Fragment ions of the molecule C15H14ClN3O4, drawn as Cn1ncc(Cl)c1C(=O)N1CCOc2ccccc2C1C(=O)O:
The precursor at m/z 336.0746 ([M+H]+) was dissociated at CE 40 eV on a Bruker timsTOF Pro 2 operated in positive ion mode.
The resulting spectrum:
<5% | 131.0495
5-30% | 117.0218	148.0764	186.0437	192.0659
>30% | 143.0011
Collision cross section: 171.4
